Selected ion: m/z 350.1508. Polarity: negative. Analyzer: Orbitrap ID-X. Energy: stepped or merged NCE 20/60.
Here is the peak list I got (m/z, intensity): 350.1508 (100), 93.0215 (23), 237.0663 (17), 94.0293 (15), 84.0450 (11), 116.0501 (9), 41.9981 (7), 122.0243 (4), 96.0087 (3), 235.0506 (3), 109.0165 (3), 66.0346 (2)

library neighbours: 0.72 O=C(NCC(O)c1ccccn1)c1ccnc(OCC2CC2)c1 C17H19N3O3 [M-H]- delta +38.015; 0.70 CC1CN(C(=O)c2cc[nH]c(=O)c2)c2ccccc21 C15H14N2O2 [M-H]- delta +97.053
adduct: [M-H]-
neutral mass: 351.1583
candidate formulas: C20H21N3O3 (-0.6 ppm), C17H25ClF3NO (+1.1 ppm), C14H22N7O2P (+2.3 ppm), C13H18FN9O2 (+3.8 ppm); 25 CHNOPSFCl formulas within 5 ppm
formula: C20H21N3O3
precursor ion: C20H20N3O3-
fragments: 237.0663 C14H9N2O2-, 116.0501 C8H6N-, 94.0293 C5H4NO-, 93.0215 C5H3NO-, 84.0450 C4H6NO-
groups: amide; lactam; benzene ring; pyridine
smiles: O=C1CCCN1CCC1CN(C(=O)c2cc[nH]c(=O)c2)c2ccccc21
